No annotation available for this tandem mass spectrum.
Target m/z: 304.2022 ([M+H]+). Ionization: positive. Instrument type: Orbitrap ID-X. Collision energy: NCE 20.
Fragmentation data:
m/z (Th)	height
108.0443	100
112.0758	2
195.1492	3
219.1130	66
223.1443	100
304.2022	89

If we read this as [M+H]+, the neutral should be 304.2022 - 1.0073 = 303.1949 Da.
Note: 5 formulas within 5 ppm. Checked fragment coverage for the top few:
C17H25N3O2 +0.8 ppm, 100%
C14H26FN3O3 -3.0 ppm, 2%
C15H30NO3P -4.6 ppm, 1%
Fragment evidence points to C17H25N3O2; deviation +0.8 ppm, 7 rings plus double bonds.
Fragment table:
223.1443 C12H19N2O2+, loss of C5H7N
219.1130 C12H15N2O2+, loss of piperidine (C5H11N)
108.0443 C6H6NO+, loss of C11H20N2O
The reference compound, Cn1cccc1C(=O)N1CCC(C(=O)N2CCCCC2)CC1, has the formula C17H25N3O2.
